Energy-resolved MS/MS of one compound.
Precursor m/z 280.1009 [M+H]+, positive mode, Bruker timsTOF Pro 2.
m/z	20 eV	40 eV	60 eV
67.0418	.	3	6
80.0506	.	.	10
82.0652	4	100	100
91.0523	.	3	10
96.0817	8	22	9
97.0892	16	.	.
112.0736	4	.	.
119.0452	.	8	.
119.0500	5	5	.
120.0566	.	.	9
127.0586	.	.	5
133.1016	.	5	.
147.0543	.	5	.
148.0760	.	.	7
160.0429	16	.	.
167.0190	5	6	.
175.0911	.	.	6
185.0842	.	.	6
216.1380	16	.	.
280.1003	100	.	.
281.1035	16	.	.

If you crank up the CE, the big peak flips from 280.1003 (C14H18NO3S+) to 82.0652 (C5H8N+).
FRAGMENTS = 160.0429 C6H10NO2S+, 97.0892 C6H11N+, 96.0817 C6H10N+, 82.0652 C5H8N+, 80.0506 C5H6N+
FORMULA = C14H17NO3S
SMILES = C#CC(C)(C)N(C)S(=O)(=O)c1ccc2c(c1)CCO2
NAME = N-methyl-N-(2-methylbut-3-yn-2-yl)-2,3-dihydro-1-benzofuran-5-sulfonamide
